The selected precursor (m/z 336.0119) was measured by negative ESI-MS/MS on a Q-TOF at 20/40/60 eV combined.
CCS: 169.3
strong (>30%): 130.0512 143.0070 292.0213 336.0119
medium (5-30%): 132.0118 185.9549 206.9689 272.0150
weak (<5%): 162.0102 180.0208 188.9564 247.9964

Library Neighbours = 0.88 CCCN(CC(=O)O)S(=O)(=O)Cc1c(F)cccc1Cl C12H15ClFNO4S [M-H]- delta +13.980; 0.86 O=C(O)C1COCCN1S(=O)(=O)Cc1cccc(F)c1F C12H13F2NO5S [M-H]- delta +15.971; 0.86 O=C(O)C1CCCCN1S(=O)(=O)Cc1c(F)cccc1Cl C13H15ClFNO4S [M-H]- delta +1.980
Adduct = [M-H]-
Formula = C12H13ClFNO5S
Fragments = 292.0213 C11H12ClFNO3S-; 206.9689 C7H5ClFO2S-; 185.9549 C7H3ClO2S-; 143.0070 C7H5ClF-; 130.0512 C5H8NO3-
Neutral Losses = CO2 (carbon dioxide) to 292.0213
Rdbe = 6
Smiles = O=C(O)C1COCCN1S(=O)(=O)Cc1c(F)cccc1Cl
